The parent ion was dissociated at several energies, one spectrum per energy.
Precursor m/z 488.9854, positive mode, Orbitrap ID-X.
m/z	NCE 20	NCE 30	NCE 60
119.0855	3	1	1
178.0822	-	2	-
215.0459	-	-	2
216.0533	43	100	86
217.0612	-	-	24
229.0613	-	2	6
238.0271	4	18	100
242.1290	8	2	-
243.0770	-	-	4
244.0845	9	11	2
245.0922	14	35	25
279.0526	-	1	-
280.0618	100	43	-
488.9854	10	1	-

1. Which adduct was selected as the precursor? [M+H]+
2. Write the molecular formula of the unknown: C19H15Cl3N2O5S
3. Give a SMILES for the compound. O=C(O)c1cc2c(Cl)c(N3CCN(S(=O)(=O)c4c(Cl)cccc4Cl)CC3)ccc2o1
4. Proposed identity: Vonafexor
